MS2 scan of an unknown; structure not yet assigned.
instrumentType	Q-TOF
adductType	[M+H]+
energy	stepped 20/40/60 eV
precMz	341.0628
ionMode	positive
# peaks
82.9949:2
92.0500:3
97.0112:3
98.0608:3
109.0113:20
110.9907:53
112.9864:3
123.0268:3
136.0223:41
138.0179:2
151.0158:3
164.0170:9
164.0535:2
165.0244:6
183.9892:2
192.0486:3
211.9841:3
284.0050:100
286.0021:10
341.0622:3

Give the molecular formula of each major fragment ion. 284.0050 C11H10NO4S2+, 164.0170 C8H6NOS+, 136.0223 C7H6NS+. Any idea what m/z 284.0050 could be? C11H10NO4S2+. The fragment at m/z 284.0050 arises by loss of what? C3H7N. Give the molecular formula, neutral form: C14H16N2O4S2. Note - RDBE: 8. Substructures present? amide; thiophene. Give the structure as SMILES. CC(C(=O)NC1CC1)S(=O)(=O)Cc1cc(-c2cccs2)on1.
